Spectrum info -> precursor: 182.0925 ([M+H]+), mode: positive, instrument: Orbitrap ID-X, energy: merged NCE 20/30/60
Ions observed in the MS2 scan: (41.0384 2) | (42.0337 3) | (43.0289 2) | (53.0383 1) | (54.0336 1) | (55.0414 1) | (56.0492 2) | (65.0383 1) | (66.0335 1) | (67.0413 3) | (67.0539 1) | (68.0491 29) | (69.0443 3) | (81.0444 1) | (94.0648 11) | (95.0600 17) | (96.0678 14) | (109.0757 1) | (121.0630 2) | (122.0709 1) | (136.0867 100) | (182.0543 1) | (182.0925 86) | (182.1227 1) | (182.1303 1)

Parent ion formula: C8H12N3O2+
Which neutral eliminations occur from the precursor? CH2O2 (formic acid (or H2O + CO)) to 136.0867
Best-fit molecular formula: C8H11N3O2
Which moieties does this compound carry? carboxylic acid
SMILES: c1(CC(=O)O)nc(C2CC2)nn1C
Identify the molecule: 2-(3-cyclopropyl-1-methyl-1H-1,2,4-triazol-5-yl)acetic acid
